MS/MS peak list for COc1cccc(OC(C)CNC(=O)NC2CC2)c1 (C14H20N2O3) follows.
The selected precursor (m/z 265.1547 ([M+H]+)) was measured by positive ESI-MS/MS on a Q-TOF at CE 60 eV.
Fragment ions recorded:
Major (above 30% of base peak): [125.060,110.037,82.042]
Moderate (5-30%): [94.042,93.034,92.027,77.039,65.039]
